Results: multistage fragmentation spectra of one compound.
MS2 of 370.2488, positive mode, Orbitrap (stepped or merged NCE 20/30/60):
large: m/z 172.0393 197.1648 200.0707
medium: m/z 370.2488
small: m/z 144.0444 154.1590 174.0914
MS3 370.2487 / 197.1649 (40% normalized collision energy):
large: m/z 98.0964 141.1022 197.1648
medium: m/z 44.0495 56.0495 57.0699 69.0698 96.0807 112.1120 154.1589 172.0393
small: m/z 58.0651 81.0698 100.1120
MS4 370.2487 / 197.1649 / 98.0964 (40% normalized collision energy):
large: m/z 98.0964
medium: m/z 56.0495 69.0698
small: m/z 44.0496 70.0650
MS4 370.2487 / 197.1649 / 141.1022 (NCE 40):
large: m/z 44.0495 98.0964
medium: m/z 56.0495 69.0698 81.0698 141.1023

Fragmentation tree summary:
C22H32N3O2+, minus C11H11NO gives C11H21N2O+, minus C5H9NO gives C6H12N+
C22H32N3O2+, minus C11H11NO gives C11H21N2O+, minus C4H8 gives C7H13N2O+
adduct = [M+H]+
formula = C22H31N3O2
smiles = CCCCN1CCC(CNC(=O)c2c3n(c4ccccc24)CCCO3)CC1
name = Piboserod
